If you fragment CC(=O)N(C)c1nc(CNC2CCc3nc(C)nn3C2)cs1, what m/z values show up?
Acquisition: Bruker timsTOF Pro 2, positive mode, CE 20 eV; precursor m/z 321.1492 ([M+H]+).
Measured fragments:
m/z: 127.033 height: 0.07 ann: C5H7N2S+
m/z: 128.017 height: 0.04
m/z: 169.044 height: 1.00 ann: C7H9N2OS+
m/z: 171.040 height: 0.06
m/z: 279.138 height: 0.04 ann: C12H19N6S+
m/z: 321.150 height: 0.96 ann: C14H21N6OS+
CCS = 165.7
